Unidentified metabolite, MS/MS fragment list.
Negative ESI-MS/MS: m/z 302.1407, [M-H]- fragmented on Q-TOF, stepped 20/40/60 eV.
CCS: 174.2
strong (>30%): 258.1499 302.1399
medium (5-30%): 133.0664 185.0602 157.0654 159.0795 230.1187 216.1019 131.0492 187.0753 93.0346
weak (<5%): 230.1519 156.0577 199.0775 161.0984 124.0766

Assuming [M-H]-, what neutral mass results? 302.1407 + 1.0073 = 303.1480 Da.
At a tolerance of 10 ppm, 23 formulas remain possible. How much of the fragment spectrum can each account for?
C10H21N7O2S +0.8 ppm, 90%
C8H23FN5O4P +2.7 ppm, 87%
C17H21NO4 +3.0 ppm, 100%
C11H22N5O3P +6.4 ppm, 94%
C10H18FN7O3 +8.1 ppm, 100%
Fragment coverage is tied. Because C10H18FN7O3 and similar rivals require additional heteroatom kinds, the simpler C17H21NO4 is chosen (+3.0 ppm; RDBE 8).
Major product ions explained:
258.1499 C16H20NO2-, loss of carbon dioxide (CO2)
230.1187 C14H16NO2-, loss of C3H4O2
216.1019 C13H14NO2-, loss of C4H6O2
187.0753 C12H11O2-, loss of C5H9NO2
185.0602 C12H9O2-, loss of C5H11NO2
159.0795 C11H11O-, loss of C6H9NO3
157.0654 C11H9O-, loss of C6H11NO3
133.0664 C9H9O-, loss of C8H11NO3
131.0492 C9H7O-, loss of C8H13NO3
Fragmentation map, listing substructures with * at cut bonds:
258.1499 *CN(C(=O)C1CC12CCOc1ccccc12)C(C)C
216.1019 *CN(*)C(=O)C1CC12CCOc1ccccc12
187.0753 *C(=O)C1CC12CCOc1ccccc12
185.0602 *C(=O)C1CC12CCOc1ccccc12
All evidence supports C17H21NO4 with the connectivity c1ccc2c(c1)OCCC21CC1C(=O)N(CC(=O)O)C(C)C.
